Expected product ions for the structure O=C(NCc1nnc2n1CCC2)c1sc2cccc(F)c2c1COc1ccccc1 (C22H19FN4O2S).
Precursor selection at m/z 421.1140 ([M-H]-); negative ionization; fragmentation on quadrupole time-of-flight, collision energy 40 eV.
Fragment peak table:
93.0348|100%(C6H5O-)  151.0023|51%(C8H4FS-)  209.0441|2%  227.0335|79%(C14H8FS-)  236.0293|24%
237.0385|35%(C15H9OS-)  257.0447|17%(C15H10FOS-)
CCS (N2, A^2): 198.7
